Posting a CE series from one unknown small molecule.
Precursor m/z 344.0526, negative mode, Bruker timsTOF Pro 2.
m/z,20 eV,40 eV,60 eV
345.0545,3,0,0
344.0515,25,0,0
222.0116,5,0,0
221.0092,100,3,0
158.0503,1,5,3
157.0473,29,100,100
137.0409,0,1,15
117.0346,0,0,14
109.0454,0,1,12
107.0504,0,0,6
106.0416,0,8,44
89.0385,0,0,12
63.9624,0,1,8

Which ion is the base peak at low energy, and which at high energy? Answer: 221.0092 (C8H7F2O3S-) and 157.0473 (C8H7F2O-), respectively.
Adduct: [M-H]-
Fragments: 221.0092 C8H7F2O3S-; 157.0473 C8H7F2O-; 137.0409 C8H6FO-; 117.0346 C8H5O-; 109.0454 C7H6F-; 106.0416 C5H4N3-; 89.0385 C7H5-
Formula: C13H13F2N3O4S
Smiles: C=CCn1c(S(=O)(=O)Cc2ccc(OC(F)F)cc2)n[nH]c1=O
